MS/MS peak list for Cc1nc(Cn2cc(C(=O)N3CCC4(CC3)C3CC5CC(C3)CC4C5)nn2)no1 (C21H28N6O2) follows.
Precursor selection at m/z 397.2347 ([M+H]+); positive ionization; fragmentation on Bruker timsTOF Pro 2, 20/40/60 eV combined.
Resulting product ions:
mz,intensity,formula
82.0313,89,C4H4NO+
97.0406,64,C4H5N2O+
124.0519,79,
135.1180,48,C10H15+
166.0624,319,
204.1697,999,
205.1793,97,
206.1918,78,C14H24N+
285.1973,72,
327.2195,58,
369.2298,98,
397.2361,913,C21H29N6O2+
